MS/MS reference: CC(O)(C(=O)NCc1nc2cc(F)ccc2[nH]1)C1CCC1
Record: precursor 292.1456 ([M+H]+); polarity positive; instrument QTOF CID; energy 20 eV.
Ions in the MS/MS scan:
81.070 14 C6H9+
99.081 2 C6H11O+
109.065 4
149.051 48 C8H6FN2+
166.078 93 C8H9FN3+
192.057 19 C9H7FN3O+
274.136 9 C15H17FN3O+
292.146 100 C15H19FN3O2+
Ion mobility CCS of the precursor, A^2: 169.7
